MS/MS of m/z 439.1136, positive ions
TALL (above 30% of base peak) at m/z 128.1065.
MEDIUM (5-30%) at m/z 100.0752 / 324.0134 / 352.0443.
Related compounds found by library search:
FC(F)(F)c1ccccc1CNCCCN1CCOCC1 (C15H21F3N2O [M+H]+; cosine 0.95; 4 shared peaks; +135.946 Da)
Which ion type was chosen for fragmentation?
[M+H]+
Computed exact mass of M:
438.1055
Neutral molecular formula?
C22H23BrN4O
Which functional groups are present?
tertiary amine; benzene ring; morpholine; imidazole; aryl bromide
Annotation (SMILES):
Brc1ccc(-c2cn3c4ccccc4nc3n2CCCN2CCOCC2)cc1
MS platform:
Orbitrap ID-X
Which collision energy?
45% (normalized)
